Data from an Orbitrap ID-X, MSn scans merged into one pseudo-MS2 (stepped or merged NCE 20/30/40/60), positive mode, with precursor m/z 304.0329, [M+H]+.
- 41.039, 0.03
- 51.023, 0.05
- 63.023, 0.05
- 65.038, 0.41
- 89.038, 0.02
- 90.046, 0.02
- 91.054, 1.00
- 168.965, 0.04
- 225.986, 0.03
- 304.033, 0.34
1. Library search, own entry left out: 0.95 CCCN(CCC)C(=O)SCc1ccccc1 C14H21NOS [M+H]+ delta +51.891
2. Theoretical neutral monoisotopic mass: 303.0259
3. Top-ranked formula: C15H14BrNO
4. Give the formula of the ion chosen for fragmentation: C15H15BrNO+
5. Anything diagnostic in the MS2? 91.054 = benzyl/tropylium
6. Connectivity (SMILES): O=C(Cc1ccccc1Br)NCc1ccccc1
